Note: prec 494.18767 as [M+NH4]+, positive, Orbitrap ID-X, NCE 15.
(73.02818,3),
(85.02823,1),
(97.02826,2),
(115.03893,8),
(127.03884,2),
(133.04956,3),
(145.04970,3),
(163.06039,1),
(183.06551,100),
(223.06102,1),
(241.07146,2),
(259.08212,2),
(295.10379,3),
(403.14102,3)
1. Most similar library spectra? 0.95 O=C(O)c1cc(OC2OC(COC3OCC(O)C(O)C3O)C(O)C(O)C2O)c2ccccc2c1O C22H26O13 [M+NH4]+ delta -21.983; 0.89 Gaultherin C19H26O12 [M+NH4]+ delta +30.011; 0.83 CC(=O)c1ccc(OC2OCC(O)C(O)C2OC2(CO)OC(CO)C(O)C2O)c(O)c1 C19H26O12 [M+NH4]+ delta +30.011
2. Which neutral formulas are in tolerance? C27H26Cl2N4 (+0.8 ppm), C20H28O13 (+1.8 ppm), C18H25FN4O10 (-3.4 ppm), C23H18F2N8O2 (+3.7 ppm); 173 CHNOPSFCl formulas within 5 ppm
3. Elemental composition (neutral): C20H28O13
4. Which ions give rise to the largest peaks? 295.10379 C11H19O9+, 183.06551 C9H11O4+, 115.03893 C5H7O3+
5. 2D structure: COC(=O)c1ccc(OC)cc1OC1OC(COC2OCC(O)C(O)C2O)C(O)C(O)C1O
6. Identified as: Primeverin
